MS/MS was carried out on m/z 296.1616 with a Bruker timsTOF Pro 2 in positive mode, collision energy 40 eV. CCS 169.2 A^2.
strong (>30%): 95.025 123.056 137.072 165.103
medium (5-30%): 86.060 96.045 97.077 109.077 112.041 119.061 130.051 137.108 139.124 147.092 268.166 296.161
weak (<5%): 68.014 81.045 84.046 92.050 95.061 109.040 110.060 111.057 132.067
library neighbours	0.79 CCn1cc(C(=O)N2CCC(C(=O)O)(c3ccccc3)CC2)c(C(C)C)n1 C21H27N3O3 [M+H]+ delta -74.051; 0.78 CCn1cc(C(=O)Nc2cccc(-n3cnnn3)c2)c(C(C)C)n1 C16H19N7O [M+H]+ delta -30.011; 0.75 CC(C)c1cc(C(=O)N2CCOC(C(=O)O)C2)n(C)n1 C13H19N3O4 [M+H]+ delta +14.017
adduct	[M+H]+
neutral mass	295.1532
candidate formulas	C7H18F5N7 (-0.2 ppm), C14H21N3O4 (+3.8 ppm), C9H22ClN7O2 (+6.7 ppm), C14H22ClN5 (-6.9 ppm), C19H21NO2 (-9.8 ppm); 20 CHNOPSFCl formulas within 10 ppm
formula	C14H21N3O4
fragments	268.166 C13H22N3O3+, 165.103 C9H13N2O+, 139.124 C8H15N2+, 137.108 C8H13N2+, 137.072 C7H9N2O+, 130.051 C5H8NO3+, 123.056 C6H7N2O+, 86.060 C4H8NO+
groups	carboxylic acid, amide, morpholine, pyrazole
smiles	CCn1cc(C(=O)N2CCOC(C(=O)O)C2)c(C(C)C)n1
